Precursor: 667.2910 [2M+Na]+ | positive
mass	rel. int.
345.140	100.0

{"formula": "C14H21F3N2O3", "instrument": "Bruker timsTOF Pro 2", "collision_energy": "40 eV", "ccs": "244.3"}
